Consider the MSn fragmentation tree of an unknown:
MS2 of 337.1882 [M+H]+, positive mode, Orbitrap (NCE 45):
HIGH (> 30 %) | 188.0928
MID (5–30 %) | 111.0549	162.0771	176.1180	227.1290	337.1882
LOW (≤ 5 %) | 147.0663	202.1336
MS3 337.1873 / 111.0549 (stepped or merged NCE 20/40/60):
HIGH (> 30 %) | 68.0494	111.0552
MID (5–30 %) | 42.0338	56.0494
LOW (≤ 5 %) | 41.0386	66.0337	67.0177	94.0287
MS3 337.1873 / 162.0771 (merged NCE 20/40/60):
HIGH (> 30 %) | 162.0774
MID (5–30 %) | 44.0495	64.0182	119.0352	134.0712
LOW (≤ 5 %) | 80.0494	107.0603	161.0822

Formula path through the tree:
C17H21N8+, minus C10H13N3 gives C7H8N5+
Neutral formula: C17H20N8. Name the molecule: 2-cyclopropyl-4-methyl-6-(4-{1H-pyrazolo[3,4-d]pyrimidin-4-yl}piperazin-1-yl)pyrimidine. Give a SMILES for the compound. Cc1cc(N2CCN(c3ncnc4[nH]ncc34)CC2)nc(C2CC2)n1.
